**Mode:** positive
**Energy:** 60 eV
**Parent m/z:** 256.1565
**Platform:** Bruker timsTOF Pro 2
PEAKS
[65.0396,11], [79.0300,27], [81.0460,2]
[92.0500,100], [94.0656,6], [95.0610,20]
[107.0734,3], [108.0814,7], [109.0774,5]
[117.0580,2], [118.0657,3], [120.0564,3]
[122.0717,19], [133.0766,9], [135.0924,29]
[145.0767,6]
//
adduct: [M+H]+
fragments: 135.0924 C8H11N2+, 92.0500 C6H6N+, 79.0300 C4H3N2+
formula: C14H17N5
smiles: Cc1ccnc(N2CCN(c3cnccn3)CC2)c1
